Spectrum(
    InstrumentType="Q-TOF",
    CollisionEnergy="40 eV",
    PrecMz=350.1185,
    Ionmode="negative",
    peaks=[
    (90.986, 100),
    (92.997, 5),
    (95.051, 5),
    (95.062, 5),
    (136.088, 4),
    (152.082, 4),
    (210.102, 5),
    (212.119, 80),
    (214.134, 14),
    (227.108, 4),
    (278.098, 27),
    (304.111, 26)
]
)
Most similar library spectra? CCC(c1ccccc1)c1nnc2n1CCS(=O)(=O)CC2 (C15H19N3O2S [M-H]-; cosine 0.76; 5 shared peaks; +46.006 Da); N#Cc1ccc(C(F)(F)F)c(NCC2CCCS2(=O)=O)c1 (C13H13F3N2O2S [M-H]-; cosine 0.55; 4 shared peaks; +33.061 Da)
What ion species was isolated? [M+HCOO]-
Anyone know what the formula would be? C15H19N3O2S
Write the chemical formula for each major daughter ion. 304.111 C15H18N3O2S-; 278.098 C13H16N3O2S-; 214.134 C13H16N3-; 212.119 C13H14N3-; 90.986 C2H3O2S-
Which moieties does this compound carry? sulfone; benzene ring
Structural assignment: O=S1(=O)CCc2nnc(CCCc3ccccc3)n2CC1
